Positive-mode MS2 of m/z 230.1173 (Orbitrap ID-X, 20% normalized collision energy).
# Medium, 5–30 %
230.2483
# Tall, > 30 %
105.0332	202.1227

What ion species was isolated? [M+H-H2O]+
Candidate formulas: C12H19F2NS (-0.2 ppm), C14H17NO3 (-1.0 ppm), C9H17F4NO2 (+4.2 ppm); 6 CHNOPSFCl formulas within 5 ppm
From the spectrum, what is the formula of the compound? C14H17NO3
Identify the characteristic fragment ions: 105.0332 = benzoyl
Identify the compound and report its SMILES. CC1(C(=O)O)CCCN(C(=O)c2ccccc2)C1
